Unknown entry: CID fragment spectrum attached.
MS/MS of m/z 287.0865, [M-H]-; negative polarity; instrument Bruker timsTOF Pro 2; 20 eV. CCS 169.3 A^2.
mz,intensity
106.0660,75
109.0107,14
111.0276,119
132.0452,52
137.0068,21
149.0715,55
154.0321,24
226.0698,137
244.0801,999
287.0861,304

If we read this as [M-H]-, the neutral should be 287.0865 + 1.0073 = 288.0938 Da.
The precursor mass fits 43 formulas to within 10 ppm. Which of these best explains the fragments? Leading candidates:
C7H18ClFN6OS +0.8 ppm, 82%
C15H16N2O2S +1.8 ppm, 97%
C12H14F2N2O4 +5.6 ppm, 81%
Checked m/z 226.0698 again - fits C14H12NS- under C15H16N2O2S, nothing fits under C7H18ClFN6OS.
The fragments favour C15H16N2O2S (+1.8 ppm; RDBE 9).
Sub-formulas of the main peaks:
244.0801 C14H14NOS-, loss of isocyanic acid (CHNO)
226.0698 C14H12NS-, loss of CH3NO2
149.0715 C8H9N2O-, loss of C7H6OS
111.0276 C6H7S-, loss of C9H8N2O2
106.0660 C7H8N-, loss of C8H7NO2S
Everything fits NC(=O)Cc1ccccc1NC(=O)CCc1ccsc1, a C15H16N2O2S molecule.
